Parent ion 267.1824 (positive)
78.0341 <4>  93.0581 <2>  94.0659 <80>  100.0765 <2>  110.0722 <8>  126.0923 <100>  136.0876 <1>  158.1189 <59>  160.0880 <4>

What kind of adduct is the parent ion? [M+H]+
Give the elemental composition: C13H22N4O2
Exercise: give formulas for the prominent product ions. 158.1189 C8H16NO2+, 126.0923 C7H12NO+, 110.0722 C5H8N3+, 94.0659 C6H8N+, 78.0341 C5H4N+
Any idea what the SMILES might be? COCCN1CC(OC)CC1c1nc(C2CC2)n[nH]1
Instrument: Bruker timsTOF Pro 2
Which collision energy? 40 eV
CCS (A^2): 161.4
